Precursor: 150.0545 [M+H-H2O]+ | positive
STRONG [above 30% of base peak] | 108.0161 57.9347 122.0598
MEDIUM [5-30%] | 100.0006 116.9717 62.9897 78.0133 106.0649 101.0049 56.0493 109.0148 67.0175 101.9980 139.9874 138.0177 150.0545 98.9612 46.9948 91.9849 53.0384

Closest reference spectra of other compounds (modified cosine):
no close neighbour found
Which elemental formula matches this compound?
C8H9NO3
How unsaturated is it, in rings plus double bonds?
5
What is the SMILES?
c1c(C)n(C)cc(C(=O)O)c1=O
Instrument:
Orbitrap ID-X, MSn scans merged into one pseudo-MS2
Which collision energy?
NCE 20/30/40/60 merged
